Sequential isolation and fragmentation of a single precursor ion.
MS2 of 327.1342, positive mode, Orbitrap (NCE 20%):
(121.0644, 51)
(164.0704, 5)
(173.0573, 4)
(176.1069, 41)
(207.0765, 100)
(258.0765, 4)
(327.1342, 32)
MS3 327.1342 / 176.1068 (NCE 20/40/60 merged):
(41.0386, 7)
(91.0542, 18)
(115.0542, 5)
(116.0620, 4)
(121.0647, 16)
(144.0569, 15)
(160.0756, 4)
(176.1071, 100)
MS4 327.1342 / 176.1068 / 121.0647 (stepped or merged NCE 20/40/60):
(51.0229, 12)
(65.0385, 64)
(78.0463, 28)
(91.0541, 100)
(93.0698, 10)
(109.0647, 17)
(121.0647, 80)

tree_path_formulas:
C18H19N2O4+, minus C7H5NO3 gives C11H14NO+, minus C3H5N gives C8H9O+
{"adduct": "[M+H]+", "formula": "C18H18N2O4", "smiles": "C1CC1N(Cc1ccccc1OC)C(=O)c1cncc(C(=O)O)c1"}
